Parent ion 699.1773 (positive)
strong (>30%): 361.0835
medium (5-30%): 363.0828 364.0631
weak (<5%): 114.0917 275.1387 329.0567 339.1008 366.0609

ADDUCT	[2M+Na]+
NEUTRAL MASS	338.0936
FORMULA	C15H18N2O5S
SMILES	COCC1(C(=O)O)CCCN1S(=O)(=O)Cc1cccc(C#N)c1
INSTRUMENT	Bruker timsTOF Pro 2
COLLISION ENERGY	stepped 20/40/60 eV
CCS	238.3
